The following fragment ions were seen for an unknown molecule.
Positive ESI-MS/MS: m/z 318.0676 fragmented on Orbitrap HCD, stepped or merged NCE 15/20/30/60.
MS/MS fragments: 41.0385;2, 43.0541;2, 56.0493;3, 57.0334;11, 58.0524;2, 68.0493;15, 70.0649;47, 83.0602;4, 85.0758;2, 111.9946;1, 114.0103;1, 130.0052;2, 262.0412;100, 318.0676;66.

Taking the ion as [M+H]+, the neutral mass is 318.0676 - 1.0073 = 317.0603 Da.
formula_candidates=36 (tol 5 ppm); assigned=C12H16ClN3O3S; error=+0.7 ppm; rdbe=6
Annotated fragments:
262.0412 C9H13ClN3O2S+, loss of C3H4O
83.0602 C4H7N2+, loss of C8H10ClNO3S
70.0649 C4H8N+, loss of C8H9ClN2O3S; pyrrolinium (proline/pyrrolidine immonium)
68.0493 C4H6N+, loss of C8H11ClN2O3S
57.0334 C3H5O+, loss of C9H12ClN3O2S
Substructures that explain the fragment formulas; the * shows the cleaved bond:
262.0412 *N1CCC(NS(=O)(=O)c2cncc(Cl)c2)C1
83.0602 *NC1CCN(*)C1
70.0649 *C1CCN(*)C1
68.0493 *C1CCN(*)C1
We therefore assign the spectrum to CCC(=O)N1CCC(NS(=O)(=O)c2cncc(Cl)c2)C1, a compound of formula C12H16ClN3O3S.
